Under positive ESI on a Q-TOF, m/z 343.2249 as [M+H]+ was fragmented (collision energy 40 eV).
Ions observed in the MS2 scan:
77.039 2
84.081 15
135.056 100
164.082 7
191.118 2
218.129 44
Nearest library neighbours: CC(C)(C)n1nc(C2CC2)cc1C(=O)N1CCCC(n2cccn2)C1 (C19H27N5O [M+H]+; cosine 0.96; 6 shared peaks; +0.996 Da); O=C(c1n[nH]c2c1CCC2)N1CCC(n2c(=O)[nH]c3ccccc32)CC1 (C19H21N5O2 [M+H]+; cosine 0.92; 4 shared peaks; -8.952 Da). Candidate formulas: C20H29F3O (+1.7 ppm), C18H26N6O (+2.4 ppm), C16H31N4O2P (-2.5 ppm), C10H30N8O3S (+4.3 ppm), C23H28F2 (+5.0 ppm); 25 CHNOPSFCl formulas within 10 ppm. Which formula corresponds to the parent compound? C18H26N6O. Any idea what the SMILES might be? CC(C)(C)n1nc(C(=O)N2CCCC(n3cncn3)C2)cc1C1CC1.
